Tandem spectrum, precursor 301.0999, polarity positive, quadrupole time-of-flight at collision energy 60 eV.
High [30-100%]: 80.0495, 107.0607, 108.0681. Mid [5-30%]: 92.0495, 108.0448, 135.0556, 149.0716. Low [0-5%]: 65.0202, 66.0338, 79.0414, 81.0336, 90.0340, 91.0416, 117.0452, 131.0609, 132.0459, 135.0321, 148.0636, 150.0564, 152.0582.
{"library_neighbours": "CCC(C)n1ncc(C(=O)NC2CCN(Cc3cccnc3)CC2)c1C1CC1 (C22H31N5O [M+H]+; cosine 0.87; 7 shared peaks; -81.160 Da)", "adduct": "[M+H]+", "candidate_formulas": "C13H14F2N2O4 (+1.5 ppm), C16H13F5 (-3.7 ppm), C7H15F2N6O3P (+5.0 ppm); 48 CHNOPSFCl formulas within 10 ppm", "formula": "C13H14F2N2O4", "groups": "ester, amide, benzene ring", "smiles": "CC(=O)Nc1cc(NC(C)=O)cc(C(=O)OCC(F)F)c1"}
